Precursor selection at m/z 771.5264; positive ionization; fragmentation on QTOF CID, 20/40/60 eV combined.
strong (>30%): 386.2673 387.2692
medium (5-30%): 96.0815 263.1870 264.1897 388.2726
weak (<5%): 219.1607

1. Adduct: [2M+H]+
2. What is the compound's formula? C20H31N7O
3. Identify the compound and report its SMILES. CC(C)N(C)c1cnn(C2CCCN(Cc3nnc(C4CC4)n3C)C2)c(=O)c1
